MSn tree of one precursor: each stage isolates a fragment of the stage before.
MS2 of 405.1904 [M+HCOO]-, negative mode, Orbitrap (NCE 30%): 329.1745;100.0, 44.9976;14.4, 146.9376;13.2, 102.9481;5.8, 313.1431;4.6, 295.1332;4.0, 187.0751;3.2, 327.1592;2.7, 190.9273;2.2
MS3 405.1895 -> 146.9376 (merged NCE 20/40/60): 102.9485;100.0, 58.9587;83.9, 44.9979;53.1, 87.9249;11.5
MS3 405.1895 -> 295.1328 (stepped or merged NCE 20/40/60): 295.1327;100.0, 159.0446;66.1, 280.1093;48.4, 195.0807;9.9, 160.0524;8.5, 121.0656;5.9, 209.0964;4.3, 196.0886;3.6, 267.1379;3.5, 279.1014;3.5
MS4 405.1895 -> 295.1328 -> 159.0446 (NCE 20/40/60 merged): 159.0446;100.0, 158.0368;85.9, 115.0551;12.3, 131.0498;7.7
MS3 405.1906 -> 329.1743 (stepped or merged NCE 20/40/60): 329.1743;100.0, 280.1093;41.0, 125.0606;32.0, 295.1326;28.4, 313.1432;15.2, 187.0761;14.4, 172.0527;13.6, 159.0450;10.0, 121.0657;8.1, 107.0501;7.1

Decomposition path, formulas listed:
C22H29O7- -(C3H10O4)-> C19H19O3- -(C9H12O)-> C10H7O2-
C22H29O7- -(C2H4O3)-> C20H25O4-
From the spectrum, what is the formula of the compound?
C21H28O5
Molecule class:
Steroids and steroid derivatives / Hydroxysteroids
Top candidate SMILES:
CC12C=CC(=O)C=C1CCC1C2C(O)CC2(C)C1CCC2(O)C(=O)CO
Compound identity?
prednisolone
